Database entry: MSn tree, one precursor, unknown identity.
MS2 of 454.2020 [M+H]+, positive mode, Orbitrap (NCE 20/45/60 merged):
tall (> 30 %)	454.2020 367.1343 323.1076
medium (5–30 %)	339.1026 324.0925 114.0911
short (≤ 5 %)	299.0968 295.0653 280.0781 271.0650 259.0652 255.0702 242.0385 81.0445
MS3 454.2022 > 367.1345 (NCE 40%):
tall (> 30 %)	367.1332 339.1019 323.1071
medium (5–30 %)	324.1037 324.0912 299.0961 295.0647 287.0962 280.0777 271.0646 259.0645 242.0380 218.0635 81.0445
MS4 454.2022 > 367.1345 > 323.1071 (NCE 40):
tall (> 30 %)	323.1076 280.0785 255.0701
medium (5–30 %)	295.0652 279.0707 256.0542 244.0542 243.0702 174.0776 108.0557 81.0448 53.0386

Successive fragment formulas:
C22H28N7O2S+ -(C4H9NO)-> C18H19N6OS+ -(C2H4O)-> C16H15N6S+
Formula	C22H27N7O2S
Class	2,3,5-trisubstituted thiophenes
Smiles	Cn1nccc1Nc1nccc(-c2cc3c(s2)C(C)(C)N(CCN2CCOCC2)C3=O)n1
